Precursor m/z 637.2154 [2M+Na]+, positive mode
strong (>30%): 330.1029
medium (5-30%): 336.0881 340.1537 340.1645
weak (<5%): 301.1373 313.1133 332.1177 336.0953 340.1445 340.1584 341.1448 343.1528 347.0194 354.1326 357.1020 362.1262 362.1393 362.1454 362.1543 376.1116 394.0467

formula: C15H15F2N3O2
rdbe: 9
instrument: Bruker timsTOF Pro 2
collision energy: 20 eV
ccs: 244.0
